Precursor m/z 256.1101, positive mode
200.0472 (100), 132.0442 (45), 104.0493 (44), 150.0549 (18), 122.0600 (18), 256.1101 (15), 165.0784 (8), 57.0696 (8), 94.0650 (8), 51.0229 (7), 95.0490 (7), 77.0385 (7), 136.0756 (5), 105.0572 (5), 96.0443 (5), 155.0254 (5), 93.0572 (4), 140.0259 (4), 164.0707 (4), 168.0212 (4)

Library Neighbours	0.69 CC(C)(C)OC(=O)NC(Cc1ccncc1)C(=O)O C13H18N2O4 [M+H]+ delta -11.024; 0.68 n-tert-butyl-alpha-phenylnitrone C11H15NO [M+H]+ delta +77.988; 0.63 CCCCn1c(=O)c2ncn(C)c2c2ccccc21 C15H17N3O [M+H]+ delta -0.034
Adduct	[M+H-H2O]+
Formula	C13H20ClNO3
Smiles	COc1c(O)ccc(C(O)CNC(C)(C)C)c1Cl
Instrument	Orbitrap ID-X, MSn scans merged into one pseudo-MS2
Collision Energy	merged NCE 20/30/40/60
